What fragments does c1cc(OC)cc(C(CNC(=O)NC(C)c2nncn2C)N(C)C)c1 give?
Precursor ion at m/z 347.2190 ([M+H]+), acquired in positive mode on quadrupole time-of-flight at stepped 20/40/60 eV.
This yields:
ProductMz Int.
84.056 69
110.072 100
118.066 5
127.098 45
133.054 8
150.092 30
153.077 83
158.060 31
161.047 7
176.071 31
178.123 10
195.149 41
219.113 6
221.129 61
302.161 54
347.219 40
CCS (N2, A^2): 180.1
